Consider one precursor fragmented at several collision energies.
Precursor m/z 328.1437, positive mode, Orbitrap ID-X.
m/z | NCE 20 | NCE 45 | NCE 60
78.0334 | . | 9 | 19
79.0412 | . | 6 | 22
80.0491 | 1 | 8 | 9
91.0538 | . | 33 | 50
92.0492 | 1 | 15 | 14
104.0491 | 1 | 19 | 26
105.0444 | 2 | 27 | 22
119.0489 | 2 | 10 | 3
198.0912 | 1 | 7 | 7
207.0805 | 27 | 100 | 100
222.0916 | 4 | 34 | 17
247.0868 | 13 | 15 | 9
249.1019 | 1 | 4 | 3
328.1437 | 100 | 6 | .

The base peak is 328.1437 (C21H18N3O+) when the collision energy is low and 207.0805 (C15H11O+) when it is high.
Question: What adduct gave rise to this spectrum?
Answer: [M+H]+
Question: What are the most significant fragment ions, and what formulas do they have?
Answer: 247.0868 C16H11N2O+; 222.0916 C15H12NO+; 207.0805 C15H11O+; 119.0489 C8H7O+; 105.0444 C6H5N2+; 104.0491 C7H6N+; 92.0492 C6H6N+; 91.0538 C7H7+
Question: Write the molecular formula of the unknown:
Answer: C21H17N3O
Question: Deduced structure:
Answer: c1ccc(C2=NN3C(C2)c2ccccc2OC3c2cccnc2)cc1
